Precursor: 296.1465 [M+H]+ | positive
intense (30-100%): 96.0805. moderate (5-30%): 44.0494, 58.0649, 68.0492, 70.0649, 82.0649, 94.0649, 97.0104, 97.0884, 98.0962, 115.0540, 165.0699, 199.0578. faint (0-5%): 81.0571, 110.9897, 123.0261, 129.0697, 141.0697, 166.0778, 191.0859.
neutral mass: 295.1395
formula: C19H21NS
class: Cycloheptathiophenes
groups: tertiary amine; benzene ring; thiophene
smiles: CN1CCC(=C2c3ccccc3CCc3sccc32)CC1
name: Pizotifen
instrument: Orbitrap ID-X
collision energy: NCE 60
